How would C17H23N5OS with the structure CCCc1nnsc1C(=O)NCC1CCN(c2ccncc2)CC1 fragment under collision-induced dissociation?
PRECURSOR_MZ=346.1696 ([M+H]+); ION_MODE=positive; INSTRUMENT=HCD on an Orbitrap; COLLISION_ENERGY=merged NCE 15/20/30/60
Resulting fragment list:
minor | 176.1309 [C11H16N2+] 120.0682 [C7H8N2+]
moderate | 346.1691 [C17H24N5OS+] 258.1968 218.1291 [C12H16N3O+] 192.1496 [C11H18N3+] 175.1231 [C11H15N2+] 147.0916 [C9H11N2+] 133.0760 [C8H9N2+] 121.0759 [C7H9N2+] 108.0681 [C6H8N2+] 107.0603 [C6H7N2+] 95.0603 [C5H7N2+] 79.0415 [C5H5N+]
major | 318.1636 190.1339 [C11H16N3+]
